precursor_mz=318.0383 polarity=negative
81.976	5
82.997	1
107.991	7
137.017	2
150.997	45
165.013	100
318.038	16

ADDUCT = [M-H]-
FORMULA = C14H13N3O2S2
PRECURSOR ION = C14H12N3O2S2-
GROUPS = amide, thiophene, pyrimidine
SMILES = O=C(Cn1cnc2ccsc2c1=O)NCCc1cccs1
NAME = 2-{4-oxo-3H,4H-thieno[3,2-d]pyrimidin-3-yl}-N-[2-(thiophen-2-yl)ethyl]acetamide
INSTRUMENT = Bruker timsTOF Pro 2
COLLISION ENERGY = 20/40/60 eV combined
CCS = 175.0
